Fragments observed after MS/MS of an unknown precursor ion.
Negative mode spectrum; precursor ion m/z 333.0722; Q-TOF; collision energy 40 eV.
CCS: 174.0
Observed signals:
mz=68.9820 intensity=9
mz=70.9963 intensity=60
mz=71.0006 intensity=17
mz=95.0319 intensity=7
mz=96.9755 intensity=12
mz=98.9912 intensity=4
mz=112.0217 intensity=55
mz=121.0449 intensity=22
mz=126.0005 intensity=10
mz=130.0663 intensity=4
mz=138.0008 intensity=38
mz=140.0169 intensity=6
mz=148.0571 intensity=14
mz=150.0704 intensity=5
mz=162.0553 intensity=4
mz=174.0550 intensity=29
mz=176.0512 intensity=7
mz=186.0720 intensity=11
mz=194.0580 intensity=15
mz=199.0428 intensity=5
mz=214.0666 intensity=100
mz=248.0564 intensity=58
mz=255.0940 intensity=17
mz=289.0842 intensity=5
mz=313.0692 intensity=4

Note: [M-H]- assumed; M = 333.0722 + 1.0073 = 334.0795 Da.
Candidate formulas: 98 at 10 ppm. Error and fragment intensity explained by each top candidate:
C9H15FN8OS2 +0.1 ppm, 94%
C9H21ClFN4O2PS -0.2 ppm, 99%
C11H10F4N6O2 -2.0 ppm, 93%
C16H15FN2O3S +2.2 ppm, 100%
C12H14F3N4O2P -3.5 ppm, 95%
Tie-break: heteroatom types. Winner C16H15FN2O3S (+2.2 ppm, RDBE 10); runner-up C9H21ClFN4O2PS needs more element kinds.
Breaking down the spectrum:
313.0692 C16H13N2O3S-, loss of hydrogen fluoride (FH)
289.0842 C15H14FN2OS-, loss of carbon dioxide (CO2)
148.0571 C9H7FN-, loss of C7H7NO3S
130.0663 C9H8N-, loss of C7H6FNO3S
95.0319 C6H4F-, loss of C10H10N2O3S
Note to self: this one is OC(=O)c1ccc(F)c2c1CN(C(=O)Cc1csc(C)n1)CC2, C16H15FN2O3S.
